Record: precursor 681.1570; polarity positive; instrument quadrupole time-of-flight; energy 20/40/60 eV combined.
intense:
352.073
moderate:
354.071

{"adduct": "[2M+Na]+", "formula": "C15H17ClFNO4"}
